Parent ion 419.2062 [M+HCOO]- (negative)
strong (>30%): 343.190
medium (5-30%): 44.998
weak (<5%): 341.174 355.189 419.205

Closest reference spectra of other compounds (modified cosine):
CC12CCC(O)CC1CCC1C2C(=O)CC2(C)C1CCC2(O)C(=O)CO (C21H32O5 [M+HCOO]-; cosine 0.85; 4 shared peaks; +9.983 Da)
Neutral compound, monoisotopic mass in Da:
374.2093
Predicted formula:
C22H30O5
Assigned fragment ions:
343.190 C21H27O4-
What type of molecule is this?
Hydroxysteroids
Annotated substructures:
ketone, alcohol, steroid-type tetracycle
Resolved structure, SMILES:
CC1CC2C(C(O)CC3(C)C2CCC3(O)C(=O)CO)C2(C)C=CC(=O)C=C12
Compound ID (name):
methylprednisolone
MS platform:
Orbitrap ID-X
Which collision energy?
NCE 20%
